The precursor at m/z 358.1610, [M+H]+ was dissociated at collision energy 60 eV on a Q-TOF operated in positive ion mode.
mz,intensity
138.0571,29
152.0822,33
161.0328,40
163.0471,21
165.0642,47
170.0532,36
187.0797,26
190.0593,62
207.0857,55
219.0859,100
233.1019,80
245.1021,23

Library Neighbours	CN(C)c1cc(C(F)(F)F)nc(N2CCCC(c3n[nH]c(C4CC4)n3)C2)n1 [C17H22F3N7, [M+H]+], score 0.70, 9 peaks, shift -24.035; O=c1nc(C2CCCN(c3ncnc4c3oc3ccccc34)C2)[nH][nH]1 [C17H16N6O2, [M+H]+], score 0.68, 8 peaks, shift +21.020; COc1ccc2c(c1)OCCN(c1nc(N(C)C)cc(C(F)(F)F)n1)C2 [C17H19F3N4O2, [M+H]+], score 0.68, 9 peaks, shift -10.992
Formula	C14H18F3N7O
Fragments	233.1019 C9H12F3N4+; 219.0859 C8H10F3N4+; 207.0857 C7H10F3N4+; 190.0593 C7H7F3N3+; 161.0328 C6H4F3N2+
Rdbe	8
Smiles	CN(C)c1cc(C(F)(F)F)nc(N2CCCC(c3nc(=O)[nH][nH]3)C2)n1
Name	5-{1-[4-(dimethylamino)-6-(trifluoromethyl)pyrimidin-2-yl]piperidin-3-yl}-2,3-dihydro-1H-1,2,4-triazol-3-one
